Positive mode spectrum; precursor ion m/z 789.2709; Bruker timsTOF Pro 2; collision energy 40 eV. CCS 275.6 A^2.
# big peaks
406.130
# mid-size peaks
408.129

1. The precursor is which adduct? [2M+Na]+
2. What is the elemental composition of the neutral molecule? C21H22ClN3O2
